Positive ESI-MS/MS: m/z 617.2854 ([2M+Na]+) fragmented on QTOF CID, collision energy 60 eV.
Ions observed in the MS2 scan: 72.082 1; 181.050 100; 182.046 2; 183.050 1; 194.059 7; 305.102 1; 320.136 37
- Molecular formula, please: C17H19N3O2
- Give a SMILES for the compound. Cc1ccc2cccc(OCc3nnc(C(C)(C)C)o3)c2n1
